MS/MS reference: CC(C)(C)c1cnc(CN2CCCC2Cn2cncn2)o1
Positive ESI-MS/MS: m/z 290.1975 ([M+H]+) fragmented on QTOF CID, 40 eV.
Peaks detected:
79.0543:3[C6H7+] 81.0578:3[C5H7N+] 94.0658:6[C6H8N+] 96.0815:100[C6H10N+] 138.0921:30[C8H12NO+] 165.1138:9[C8H13N4+] 221.1650:17[C13H21N2O+]
